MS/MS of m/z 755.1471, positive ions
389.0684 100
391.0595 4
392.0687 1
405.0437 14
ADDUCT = [2M+Na]+
FORMULA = C18H14N4O3S
INSTRUMENT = Bruker timsTOF Pro 2
COLLISION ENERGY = 20 eV
CCS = 244.7
